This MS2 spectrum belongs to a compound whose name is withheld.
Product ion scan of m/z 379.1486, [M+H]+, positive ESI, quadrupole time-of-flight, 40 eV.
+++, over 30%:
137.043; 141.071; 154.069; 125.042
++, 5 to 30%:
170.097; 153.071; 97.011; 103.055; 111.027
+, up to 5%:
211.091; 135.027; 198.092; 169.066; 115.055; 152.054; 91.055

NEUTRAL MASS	378.1402
FORMULA	C22H22N2O2S
SMILES	CC1c2ccsc2CCN1C(=O)CNC(=O)Cc1cccc2ccccc12
